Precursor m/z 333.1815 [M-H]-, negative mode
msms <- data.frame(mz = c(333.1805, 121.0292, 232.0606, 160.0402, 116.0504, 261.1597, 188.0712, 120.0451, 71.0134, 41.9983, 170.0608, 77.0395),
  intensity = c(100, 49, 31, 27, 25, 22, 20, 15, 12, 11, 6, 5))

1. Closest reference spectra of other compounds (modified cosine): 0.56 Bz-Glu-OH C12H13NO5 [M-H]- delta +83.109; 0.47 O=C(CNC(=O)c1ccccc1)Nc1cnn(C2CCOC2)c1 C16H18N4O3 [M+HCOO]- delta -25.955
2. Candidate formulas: C18H26N2O4 (-1.4 ppm), C9H25F3N8S (+3.8 ppm), C15H27FN2O5 (-4.9 ppm); 14 CHNOPSFCl formulas within 5 ppm
3. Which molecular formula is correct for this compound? C18H26N2O4
4. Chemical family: Carboxylic acids and derivatives / Amino acids, peptides, and analogues
5. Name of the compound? proglumide
6. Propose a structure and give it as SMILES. CCCN(CCC)C(=O)C(CCC(=O)O)NC(=O)c1ccccc1
7. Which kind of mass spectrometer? Orbitrap ID-X, MSn scans merged into one pseudo-MS2
8. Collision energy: merged NCE 20/30/40/60
